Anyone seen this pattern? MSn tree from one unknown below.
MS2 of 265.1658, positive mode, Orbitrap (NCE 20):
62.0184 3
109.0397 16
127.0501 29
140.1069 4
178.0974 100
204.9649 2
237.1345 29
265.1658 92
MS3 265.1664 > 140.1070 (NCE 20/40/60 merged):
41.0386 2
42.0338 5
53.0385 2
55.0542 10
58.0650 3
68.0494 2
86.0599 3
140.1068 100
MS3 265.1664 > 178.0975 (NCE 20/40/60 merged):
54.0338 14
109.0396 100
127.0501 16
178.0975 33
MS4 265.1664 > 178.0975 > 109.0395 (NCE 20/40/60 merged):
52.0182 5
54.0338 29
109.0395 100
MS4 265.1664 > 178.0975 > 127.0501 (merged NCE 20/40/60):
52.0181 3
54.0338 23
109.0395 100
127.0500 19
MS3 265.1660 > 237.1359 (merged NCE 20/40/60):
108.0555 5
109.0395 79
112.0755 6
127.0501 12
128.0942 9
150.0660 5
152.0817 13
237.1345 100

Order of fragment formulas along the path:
C13H21N4O2+ -(C5H7N3O)-> C8H14NO+
C13H21N4O2+ -(C4H9NO)-> C9H12N3O+ -(C4H7N)-> C5H5N2O+
C13H21N4O2+ -(C2H4)-> C11H17N4O2+
Note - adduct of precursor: [M+H]+. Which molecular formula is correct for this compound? C13H20N4O2. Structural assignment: n1(C)ccc(C(=O)N2CCC(N3CCOCC3)C2)n1.
